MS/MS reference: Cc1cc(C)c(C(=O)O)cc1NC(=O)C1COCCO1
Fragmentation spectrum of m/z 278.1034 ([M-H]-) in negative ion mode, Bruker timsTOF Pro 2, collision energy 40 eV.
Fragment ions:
86.0250: 72 [C3H4NO2-]
120.0812: 71 [C8H10N-]
130.0510: 1000 [C5H8NO3-]
172.0763: 35 [C11H10NO-]
173.0841: 22
234.1138: 124 [C13H16NO3-]
CCS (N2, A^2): 173.9
